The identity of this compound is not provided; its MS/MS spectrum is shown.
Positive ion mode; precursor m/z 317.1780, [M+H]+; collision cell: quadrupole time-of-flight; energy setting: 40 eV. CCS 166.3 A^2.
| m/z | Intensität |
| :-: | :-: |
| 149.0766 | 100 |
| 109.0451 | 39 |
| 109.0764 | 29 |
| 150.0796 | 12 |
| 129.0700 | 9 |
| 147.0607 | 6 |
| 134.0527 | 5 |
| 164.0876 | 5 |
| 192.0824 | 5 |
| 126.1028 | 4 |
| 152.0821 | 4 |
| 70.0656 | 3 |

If [M+H]+ is correct, the neutral compound is 317.1780 - 1.0073 = 316.1707 Da.
Only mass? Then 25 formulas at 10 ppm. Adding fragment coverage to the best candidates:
C14H22F2N4O2 -1.1 ppm, 91%
C17H21FN4O +2.5 ppm, 100%
C10H18F2N10 +7.4 ppm, 91%
best_formula=C17H21FN4O ppm_error=+2.5 rdbe=9
Can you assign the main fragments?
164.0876 C10H11FN+, loss of C7H11N3O
149.0766 C10H10F+, loss of C7H12N4O
147.0607 C10H8F+, loss of C7H14N4O
134.0527 C9H7F+, loss of C8H15N4O
129.0700 C10H9+, loss of C7H13FN4O
109.0764 C6H9N2+, loss of C11H13FN2O
109.0451 C7H6F+, loss of C10H16N4O; fluorobenzyl
Possible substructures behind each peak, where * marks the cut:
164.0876 *N1CCCC1c1ccc(F)cc1
149.0766 *CCCC(*)c1ccc(F)cc1
147.0607 *CCCC(*)c1ccc(F)cc1
134.0527 *CCC(*)c1ccc(F)cc1
Output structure Cn1cc(CCNC(=O)N2CCCC2c2ccc(F)cc2)cn1, formula C17H21FN4O.
